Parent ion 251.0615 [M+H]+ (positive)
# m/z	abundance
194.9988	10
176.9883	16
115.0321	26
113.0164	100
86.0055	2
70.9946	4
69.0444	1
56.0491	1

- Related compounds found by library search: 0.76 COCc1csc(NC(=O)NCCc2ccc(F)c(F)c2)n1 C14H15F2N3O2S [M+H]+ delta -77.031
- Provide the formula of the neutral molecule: C8H15N2O3PS
- Product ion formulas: 194.9988 C4H8N2O3PS+, 176.9883 C4H6N2O2PS+, 115.0321 C4H7N2S+, 113.0164 C4H5N2S+
- Which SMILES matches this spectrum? CCOP(=O)(Cc1csc(N)n1)OCC
- MS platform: Orbitrap ID-X
- Which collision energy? NCE 60
